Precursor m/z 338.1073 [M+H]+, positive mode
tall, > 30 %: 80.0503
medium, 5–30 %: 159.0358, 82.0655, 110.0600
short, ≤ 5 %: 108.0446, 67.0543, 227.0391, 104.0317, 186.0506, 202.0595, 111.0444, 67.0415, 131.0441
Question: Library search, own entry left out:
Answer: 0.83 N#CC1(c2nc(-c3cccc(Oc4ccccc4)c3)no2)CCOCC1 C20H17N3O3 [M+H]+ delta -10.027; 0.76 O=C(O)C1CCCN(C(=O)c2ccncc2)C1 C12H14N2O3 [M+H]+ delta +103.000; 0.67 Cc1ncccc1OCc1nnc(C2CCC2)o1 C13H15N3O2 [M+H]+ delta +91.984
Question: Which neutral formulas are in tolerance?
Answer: C14H13F2N5O3 (+4.1 ppm), C8H22Cl2FN7S (-5.4 ppm), C10H22Cl2FN3O4 (+8.6 ppm), C13H18ClF6N (-9.4 ppm); 74 CHNOPSFCl formulas within 10 ppm
Question: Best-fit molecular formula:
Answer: C14H13F2N5O3
Question: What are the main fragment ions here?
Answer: 110.0600 C6H8NO+, 108.0446 C6H6NO+, 82.0655 C5H8N+
Question: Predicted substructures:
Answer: nitrile
Question: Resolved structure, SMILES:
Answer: N#CC1(c2nc(-c3cnc(OCC(F)F)cn3)no2)CCOCC1
Question: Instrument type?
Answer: Bruker timsTOF Pro 2
Question: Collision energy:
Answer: 40 eV
Question: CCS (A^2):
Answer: 184.4
